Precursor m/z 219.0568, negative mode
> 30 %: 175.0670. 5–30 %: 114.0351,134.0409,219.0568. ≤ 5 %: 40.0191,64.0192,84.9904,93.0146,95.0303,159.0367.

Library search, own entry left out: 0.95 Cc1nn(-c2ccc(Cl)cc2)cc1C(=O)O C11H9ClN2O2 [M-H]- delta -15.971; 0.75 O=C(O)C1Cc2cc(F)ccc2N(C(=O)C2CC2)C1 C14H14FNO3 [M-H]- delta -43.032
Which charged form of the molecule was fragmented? [M-H]-
Formula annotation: C11H9FN2O2
Identify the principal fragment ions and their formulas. 175.0670 C10H8FN2-; 159.0367 C9H4FN2-
functional_groups: carboxylic acid, benzene ring, pyrazole, aryl fluoride
Output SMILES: Cc1nn(-c2cccc(F)c2)cc1C(=O)O
Common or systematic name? 1-(3-fluorophenyl)-3-methyl-1H-pyrazole-4-carboxylic acid
MS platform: Orbitrap ID-X
Collision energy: stepped or merged NCE 15/20/60
